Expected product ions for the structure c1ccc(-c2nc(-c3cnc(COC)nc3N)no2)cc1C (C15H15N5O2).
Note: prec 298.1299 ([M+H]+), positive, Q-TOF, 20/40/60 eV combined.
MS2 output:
65.039 2
91.054 55 C7H7+
119.050 73
146.047 2 C6H4N5+
266.104 9 C14H12N5O+
298.130 100 C15H16N5O2+
